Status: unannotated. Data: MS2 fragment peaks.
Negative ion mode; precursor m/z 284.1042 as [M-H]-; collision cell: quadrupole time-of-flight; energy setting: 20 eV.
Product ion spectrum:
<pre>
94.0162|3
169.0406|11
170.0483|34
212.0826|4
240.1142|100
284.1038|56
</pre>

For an [M-H]- ion, the uncharged species has mass 284.1042 + 1.0073 = 285.1115 Da.
Only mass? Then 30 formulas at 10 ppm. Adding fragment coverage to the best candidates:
C15H15N3O3 +0.5 ppm, 98%
C7H17ClFN7O2 -0.5 ppm, 73%
C9H16N7O2P +4.1 ppm, 33%
C8H12FN9O2 +5.9 ppm, 33%
Most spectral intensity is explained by C15H15N3O3; it sits at +0.5 ppm with RDBE 10.
Can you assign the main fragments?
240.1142 C14H14N3O-, loss of carbon dioxide (CO2)
212.0826 C12H10N3O-, loss of C3H4O2
170.0483 C10H6N2O-, loss of C5H8NO2
169.0406 C10H5N2O-, loss of C5H9NO2
94.0162 C4H2N2O-, loss of C11H12NO2
Proposed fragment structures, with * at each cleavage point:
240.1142 *C1CCCN1C(=O)c1cncn1-c1ccccc1
212.0826 *CCN(*)C(=O)c1cncn1-c1ccccc1
170.0483 *C(=O)c1cncn1-c1ccccc1
169.0406 *C(=O)c1cncn1-c1ccccc1
Identified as O=C(O)C1CCCN1C(=O)c1cncn1-c1ccccc1 (molecular formula C15H15N3O3).
